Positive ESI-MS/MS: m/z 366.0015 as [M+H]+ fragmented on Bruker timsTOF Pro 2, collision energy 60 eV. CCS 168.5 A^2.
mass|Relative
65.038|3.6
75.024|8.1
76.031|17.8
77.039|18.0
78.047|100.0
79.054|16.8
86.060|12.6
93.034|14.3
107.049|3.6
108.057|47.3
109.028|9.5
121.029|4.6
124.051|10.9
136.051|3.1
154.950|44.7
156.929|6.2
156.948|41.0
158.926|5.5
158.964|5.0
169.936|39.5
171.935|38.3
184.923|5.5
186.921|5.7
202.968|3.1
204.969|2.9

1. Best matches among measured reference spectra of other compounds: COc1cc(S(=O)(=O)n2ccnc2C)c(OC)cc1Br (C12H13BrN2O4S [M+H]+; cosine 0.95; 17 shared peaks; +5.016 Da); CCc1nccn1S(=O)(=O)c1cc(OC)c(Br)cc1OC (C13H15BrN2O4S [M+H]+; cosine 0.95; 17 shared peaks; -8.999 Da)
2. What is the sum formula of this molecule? C12H16BrNO5S
3. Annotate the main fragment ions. 169.936 C6H3BrO+; 154.950 C6H4Br+; 136.051 C8H8O2+; 108.057 C7H8O+; 107.049 C7H7O+; 86.060 C4H8NO+; 77.039 C6H5+
4. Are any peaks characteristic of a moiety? 77.039 = phenyl
5. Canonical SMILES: COc1cc(S(=O)(=O)N2CCOCC2)c(OC)cc1Br
